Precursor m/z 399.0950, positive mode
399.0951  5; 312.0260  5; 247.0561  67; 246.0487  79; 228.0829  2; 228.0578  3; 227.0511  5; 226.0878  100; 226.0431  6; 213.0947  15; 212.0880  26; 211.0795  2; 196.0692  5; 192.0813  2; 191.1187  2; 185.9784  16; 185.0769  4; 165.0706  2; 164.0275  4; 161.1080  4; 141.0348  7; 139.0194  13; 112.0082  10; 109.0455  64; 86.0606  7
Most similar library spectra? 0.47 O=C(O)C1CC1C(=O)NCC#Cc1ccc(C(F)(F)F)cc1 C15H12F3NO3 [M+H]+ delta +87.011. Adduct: [M+H]+. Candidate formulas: C17H17F6O2P (+1.7 ppm), C12H16F2N4O9 (-2.0 ppm), C18H20ClFN2O3S (+2.5 ppm); 219 CHNOPSFCl formulas within 10 ppm. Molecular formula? C18H20ClFN2O3S. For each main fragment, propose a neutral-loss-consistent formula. 312.0260 C14H12ClFNO2S+; 109.0455 C7H6F+; 86.0606 C4H8NO+. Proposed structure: O=S(=O)(Cc1cccc(F)c1)Nc1ccc(Cl)c(CN2CCOCC2)c1. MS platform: Bruker timsTOF Pro 2. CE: 40 eV. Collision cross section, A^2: 182.1.
